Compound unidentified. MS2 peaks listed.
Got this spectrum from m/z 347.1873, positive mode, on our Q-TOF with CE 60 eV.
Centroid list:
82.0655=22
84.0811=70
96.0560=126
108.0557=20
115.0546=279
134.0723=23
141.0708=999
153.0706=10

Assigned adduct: [M+H]+. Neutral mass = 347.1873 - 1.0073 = 346.1800 Da.
10 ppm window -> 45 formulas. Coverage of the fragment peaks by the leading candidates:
C18H23FN4O2 -1.4 ppm, 100%
C21H22N4O +1.9 ppm, 100%
C14H19FN10 +6.4 ppm, 100%
Tie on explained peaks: C21H22N4O vs C14H19FN10. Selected C21H22N4O at +1.9 ppm, RDBE 13.
Sub-formulas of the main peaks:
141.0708 C11H9+, loss of C10H14N4O
96.0560 C4H6N3+, loss of C17H17NO
84.0811 C5H10N+, loss of C16H13N3O; tetrahydropyridinium (piperidine type)
Which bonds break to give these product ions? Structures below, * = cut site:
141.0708 *Cc1cccc2ccccc12
96.0560 *Nc1cccnn1
84.0811 *C1CCN(*)CC1
Identified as O=C(Cc1cccc2ccccc12)N1CCC(Nc2cccnn2)CC1 (molecular formula C21H22N4O).
